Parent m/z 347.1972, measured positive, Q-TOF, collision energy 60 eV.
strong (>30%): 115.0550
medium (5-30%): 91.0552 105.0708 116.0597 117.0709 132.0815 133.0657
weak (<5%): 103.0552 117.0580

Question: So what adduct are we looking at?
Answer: [M+H]+
Question: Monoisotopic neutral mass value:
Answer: 346.1893
Question: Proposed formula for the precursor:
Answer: C19H27N2O4+
Question: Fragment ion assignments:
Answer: 133.0657 C9H9O+; 117.0709 C9H9+; 115.0550 C9H7+
Question: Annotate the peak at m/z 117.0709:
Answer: C9H9+
Question: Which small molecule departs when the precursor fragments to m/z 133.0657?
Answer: C10H18N2O3
Question: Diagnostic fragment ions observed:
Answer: 91.0552 = benzyl/tropylium
Question: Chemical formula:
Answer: C19H26N2O4
Question: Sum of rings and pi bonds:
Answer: 8
Question: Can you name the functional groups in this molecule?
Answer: ester, amide, benzene ring
Question: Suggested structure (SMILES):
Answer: CCOC(=O)C1(NC(=O)CNC(=O)C(C)CC)CCc2ccccc21
